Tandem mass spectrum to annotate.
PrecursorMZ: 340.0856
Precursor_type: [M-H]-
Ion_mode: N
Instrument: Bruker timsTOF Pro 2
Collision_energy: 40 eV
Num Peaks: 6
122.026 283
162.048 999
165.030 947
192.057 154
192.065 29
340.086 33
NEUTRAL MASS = 341.0924
FORMULA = C16H12FN5O3
GROUPS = amide, nitro, benzene ring, aryl fluoride
SMILES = O=C(NCc1nc(-c2ccc(F)cc2)n[nH]1)c1ccc([N+](=O)[O-])cc1
NAME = N-{[3-(4-fluorophenyl)-1H-1,2,4-triazol-5-yl]methyl}-4-nitrobenzamide
